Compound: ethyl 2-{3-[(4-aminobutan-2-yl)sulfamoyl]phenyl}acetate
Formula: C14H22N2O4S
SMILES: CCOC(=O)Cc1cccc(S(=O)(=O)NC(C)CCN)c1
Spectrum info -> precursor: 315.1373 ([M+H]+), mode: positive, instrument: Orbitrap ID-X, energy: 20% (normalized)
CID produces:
72.0803 27 C4H10N+
85.0754 7 C4H9N2+
256.0634 16 C11H14NO4S+
270.0794 46 C12H16NO4S+
298.1106 26 C14H20NO4S+
315.1372 100 C14H23N2O4S+
